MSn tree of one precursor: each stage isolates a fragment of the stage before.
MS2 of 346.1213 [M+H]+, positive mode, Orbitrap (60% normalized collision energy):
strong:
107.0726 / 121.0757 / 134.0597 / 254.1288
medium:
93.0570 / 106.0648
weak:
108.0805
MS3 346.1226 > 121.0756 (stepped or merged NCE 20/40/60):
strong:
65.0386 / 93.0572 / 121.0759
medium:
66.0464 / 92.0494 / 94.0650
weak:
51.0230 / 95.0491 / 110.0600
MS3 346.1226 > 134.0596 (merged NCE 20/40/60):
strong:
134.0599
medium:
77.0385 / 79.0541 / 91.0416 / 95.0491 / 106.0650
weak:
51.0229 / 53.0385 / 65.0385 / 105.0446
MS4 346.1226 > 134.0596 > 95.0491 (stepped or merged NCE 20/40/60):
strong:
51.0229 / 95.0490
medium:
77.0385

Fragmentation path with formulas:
C17H20N3O3S+ -(C10H11NO3S)-> C7H9N2+
C17H20N3O3S+ -(C9H12N2O2S)-> C8H8NO+ -(C2HN)-> C6H7O+
Formula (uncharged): C17H19N3O3S. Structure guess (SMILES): Cc1ccc(CC(=O)Nc2cccc(N3CCCS3(=O)=O)c2)cn1.
